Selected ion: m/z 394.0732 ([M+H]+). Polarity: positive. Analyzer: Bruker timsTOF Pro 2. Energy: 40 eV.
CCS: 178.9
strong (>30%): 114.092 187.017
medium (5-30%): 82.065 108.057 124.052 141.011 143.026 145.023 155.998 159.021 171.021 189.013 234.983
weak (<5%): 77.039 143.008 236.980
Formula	C15H20ClNO7S
Smiles	COCC1(C(=O)O)CCCN1S(=O)(=O)c1cc(Cl)c(OC)cc1OC
